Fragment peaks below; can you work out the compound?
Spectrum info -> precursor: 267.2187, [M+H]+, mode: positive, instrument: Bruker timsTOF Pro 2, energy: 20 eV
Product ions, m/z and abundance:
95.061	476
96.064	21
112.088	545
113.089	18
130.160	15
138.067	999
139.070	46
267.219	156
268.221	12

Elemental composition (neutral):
C14H26N4O
Which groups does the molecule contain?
urea; imidazole
Assigned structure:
CCC(CC)(CC)CNC(=O)NCc1nccn1C
